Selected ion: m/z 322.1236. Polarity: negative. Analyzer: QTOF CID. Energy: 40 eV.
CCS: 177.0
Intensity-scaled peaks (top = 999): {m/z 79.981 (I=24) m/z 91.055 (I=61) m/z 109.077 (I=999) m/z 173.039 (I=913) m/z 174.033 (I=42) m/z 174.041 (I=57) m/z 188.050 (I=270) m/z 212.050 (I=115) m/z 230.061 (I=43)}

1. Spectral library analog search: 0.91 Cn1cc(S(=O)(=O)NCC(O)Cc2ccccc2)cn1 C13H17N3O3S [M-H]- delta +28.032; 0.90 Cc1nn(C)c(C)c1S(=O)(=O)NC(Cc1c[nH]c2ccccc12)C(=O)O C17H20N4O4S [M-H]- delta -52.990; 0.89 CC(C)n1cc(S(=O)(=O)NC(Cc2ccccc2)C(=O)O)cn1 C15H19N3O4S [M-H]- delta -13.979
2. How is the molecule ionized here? [M-H]-
3. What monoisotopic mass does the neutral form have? 323.1304
4. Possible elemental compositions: C15H21N3O3S (+1.6 ppm), C12H22FN3O4S (-1.9 ppm), C14H23ClFNO4 (+2.8 ppm), C15H24ClF2NS (+7.0 ppm); 42 CHNOPSFCl formulas within 10 ppm
5. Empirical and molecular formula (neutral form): C15H21N3O3S
6. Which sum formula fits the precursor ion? C15H20N3O3S-
7. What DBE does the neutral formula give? 7
8. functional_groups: alcohol; sulfonamide; benzene ring; pyrazole
9. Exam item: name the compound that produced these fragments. N-(2-hydroxy-3-phenylpropyl)-1,3,5-trimethyl-1H-pyrazole-4-sulfonamide
10. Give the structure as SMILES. Cc1nn(C)c(C)c1S(=O)(=O)NCC(O)Cc1ccccc1
